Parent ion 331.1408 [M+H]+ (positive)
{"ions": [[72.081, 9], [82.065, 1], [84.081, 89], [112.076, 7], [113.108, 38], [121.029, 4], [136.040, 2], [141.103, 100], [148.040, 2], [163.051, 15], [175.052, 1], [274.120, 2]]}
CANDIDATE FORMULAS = C16H18N4O4 (+2.2 ppm), C14H20F2N4OS (+2.8 ppm), C9H23N4O7P (+9.4 ppm); 55 CHNOPSFCl formulas within 10 ppm
FORMULA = C16H18N4O4
PRECURSOR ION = C16H19N4O4+
FRAGMENTS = 163.051 C8H7N2O2+; 141.103 C7H13N2O+; 121.029 C7H5O2+; 113.108 C6H13N2+; 112.076 C6H10NO+; 84.081 C5H10N+; 72.081 C4H10N+
DIAGNOSTIC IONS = 72.081 = valine immonium
GROUPS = lactam, secondary amine, benzene ring
SMILES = O=C1NCC(C)(C)C1NCc1nc(-c2ccc3c(c2)OCO3)no1
NAME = 3-({[3-(1,3-dioxaindan-5-yl)-1,2,4-oxadiazol-5-yl]methyl}amino)-4,4-dimethylpyrrolidin-2-one
INSTRUMENT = Bruker timsTOF Pro 2
COLLISION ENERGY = 40 eV
CCS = 178.1
